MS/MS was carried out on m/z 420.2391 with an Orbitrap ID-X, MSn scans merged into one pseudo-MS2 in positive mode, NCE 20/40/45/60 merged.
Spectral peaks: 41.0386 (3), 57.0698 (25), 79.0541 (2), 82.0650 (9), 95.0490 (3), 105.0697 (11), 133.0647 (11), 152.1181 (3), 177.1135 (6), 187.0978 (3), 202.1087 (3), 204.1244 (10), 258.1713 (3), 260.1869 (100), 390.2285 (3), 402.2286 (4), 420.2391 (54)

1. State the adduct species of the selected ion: [M+H]+
2. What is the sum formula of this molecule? C24H29N5O2
3. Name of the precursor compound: 4-{6-tert-butyl-[1,2,4]triazolo[4,3-b]pyridazin-3-yl}-1-(3,4-dihydro-2H-1-benzopyran-3-carbonyl)piperidine
4. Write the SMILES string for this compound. CC(C)(C)c1ccc2nnc(C3CCN(C(=O)C4COc5ccccc5C4)CC3)n2n1
